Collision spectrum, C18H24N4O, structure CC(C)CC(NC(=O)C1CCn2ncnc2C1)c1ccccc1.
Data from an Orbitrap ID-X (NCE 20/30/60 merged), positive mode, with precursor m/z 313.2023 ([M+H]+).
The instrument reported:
{"peaks": [[91.054,100,"C7H7+"],[105.070,40,"C8H9+"],[122.071,7,"C6H8N3+"],[147.117,7,"C11H15+"],[167.093,25,"C7H11N4O+"],[313.202,34,"C18H25N4O+"]]}
